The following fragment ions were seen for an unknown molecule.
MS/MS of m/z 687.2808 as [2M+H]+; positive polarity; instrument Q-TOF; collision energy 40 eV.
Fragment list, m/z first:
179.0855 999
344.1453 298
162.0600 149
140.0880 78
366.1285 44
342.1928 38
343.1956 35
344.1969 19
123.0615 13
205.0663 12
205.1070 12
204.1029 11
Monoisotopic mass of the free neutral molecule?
343.1366
Parent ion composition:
C30H45F2N6O6S2+
Formula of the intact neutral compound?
C15H22FN3O3S
RDB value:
6
Substructures:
sulfonamide, urea, benzene ring, piperidine, aryl fluoride
Which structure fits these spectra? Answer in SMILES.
CS(=O)(=O)N1CCCC(NC(=O)NCCc2cccc(F)c2)C1
